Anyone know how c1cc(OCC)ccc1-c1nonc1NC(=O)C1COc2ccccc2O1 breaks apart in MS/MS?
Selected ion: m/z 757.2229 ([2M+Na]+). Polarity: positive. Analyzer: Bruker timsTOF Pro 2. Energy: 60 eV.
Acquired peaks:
| m/z | rel. int. |
|---|---|
| 170.0575 | 6 |
| 186.0524 | 49 |
| 227.0432 | 99 |
| 243.0372 | 8 |
| 390.1059 | 100 |
Ion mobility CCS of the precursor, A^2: 280.4
